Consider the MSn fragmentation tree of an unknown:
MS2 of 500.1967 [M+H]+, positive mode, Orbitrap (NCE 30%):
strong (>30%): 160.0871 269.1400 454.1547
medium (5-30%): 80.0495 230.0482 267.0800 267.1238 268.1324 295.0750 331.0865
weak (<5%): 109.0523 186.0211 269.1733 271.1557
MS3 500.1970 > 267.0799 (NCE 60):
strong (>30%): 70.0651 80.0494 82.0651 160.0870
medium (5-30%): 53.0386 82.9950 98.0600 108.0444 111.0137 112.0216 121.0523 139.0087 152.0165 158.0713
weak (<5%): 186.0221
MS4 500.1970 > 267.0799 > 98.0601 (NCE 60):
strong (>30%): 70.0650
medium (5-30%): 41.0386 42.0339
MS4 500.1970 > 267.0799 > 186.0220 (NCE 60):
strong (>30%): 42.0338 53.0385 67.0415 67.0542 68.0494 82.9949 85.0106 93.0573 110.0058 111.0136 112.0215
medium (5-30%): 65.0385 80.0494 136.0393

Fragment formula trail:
C24H30N5O5S+ -(C12H15N3O2)-> C12H15N2O3S+ -(C7H7NO2S)-> C5H8NO+
C24H30N5O5S+ -(C12H15N3O2)-> C12H15N2O3S+ -(C5H7N)-> C7H8NO3S+
1. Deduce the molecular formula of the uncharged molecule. C24H29N5O5S
2. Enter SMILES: CCOC(=O)c1c(C)[nH]c(C)c1S(=O)(=O)N1CCC(C(=O)N2CCn3c2nc2ccccc23)CC1
